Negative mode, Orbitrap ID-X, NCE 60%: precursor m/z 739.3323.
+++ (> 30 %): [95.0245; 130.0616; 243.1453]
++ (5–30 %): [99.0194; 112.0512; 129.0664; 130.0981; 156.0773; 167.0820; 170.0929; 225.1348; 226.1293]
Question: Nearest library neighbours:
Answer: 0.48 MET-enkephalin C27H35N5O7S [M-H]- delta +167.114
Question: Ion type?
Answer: [M+HCOO]-
Question: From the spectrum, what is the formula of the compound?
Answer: C33H43FN10O6
Question: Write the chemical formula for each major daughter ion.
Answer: 167.0820 C8H11N2O2-; 130.0616 C4H8N3O2-; 112.0512 C4H6N3O-; 99.0194 C3H3N2O2-; 95.0245 C4H3N2O-
Question: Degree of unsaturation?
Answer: 17
Question: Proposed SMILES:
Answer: NC(=O)C(Cc1c[nH]c2ccccc12)NC(=O)CNC(=O)C(CCCN=C(N)N)NC(=O)C1CC(O)CN1C(=O)C(N)Cc1ccc(F)cc1
Question: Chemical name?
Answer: Nemifitide
